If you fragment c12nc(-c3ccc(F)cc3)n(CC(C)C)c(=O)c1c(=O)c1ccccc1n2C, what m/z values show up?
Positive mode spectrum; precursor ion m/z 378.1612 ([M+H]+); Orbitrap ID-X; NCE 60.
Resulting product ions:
strong (>30%): 322.099
medium (5-30%): 183.055 201.066
weak (<5%): 57.070 58.065
